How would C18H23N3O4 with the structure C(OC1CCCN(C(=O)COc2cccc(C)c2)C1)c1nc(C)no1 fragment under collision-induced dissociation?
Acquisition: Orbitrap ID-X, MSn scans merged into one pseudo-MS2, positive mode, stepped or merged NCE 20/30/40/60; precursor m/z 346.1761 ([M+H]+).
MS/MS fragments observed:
346.1773=28.8 C18H24N3O4+
232.1333=56.4 C14H18NO2+
204.1383=67.7 C13H18NO+
121.0646=44.0 C8H9O+
112.1119=24.8 C7H14N+
109.0646=21.7 C7H9O+
96.0806=73.8 C6H10N+
93.0697=22.0 C7H9+
91.0541=100.0 C7H7+
84.0805=16.2 C5H10N+
83.0728=30.7 C5H9N+
82.0650=22.1 C5H8N+
77.0384=16.9 C6H5+
68.0493=24.8 C4H6N+
65.0385=76.4 C5H5+
51.0229=16.8 C4H3+
